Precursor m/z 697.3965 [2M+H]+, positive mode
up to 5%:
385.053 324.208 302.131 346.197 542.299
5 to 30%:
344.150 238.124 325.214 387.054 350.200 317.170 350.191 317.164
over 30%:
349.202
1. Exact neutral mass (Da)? 348.1950
2. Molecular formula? C21H24N4O
3. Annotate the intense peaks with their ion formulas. 349.202 C21H25N4O+, 302.131 C19H16N3O+, 238.124 C16H16NO+
4. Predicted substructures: urea, benzene ring, piperidine, pyrazole
5. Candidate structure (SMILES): Cc1n[nH]cc1CNC(=O)N1CCC(c2cccc3ccccc23)CC1
6. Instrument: Bruker timsTOF Pro 2
7. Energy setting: 20 eV
8. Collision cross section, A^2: 253.8
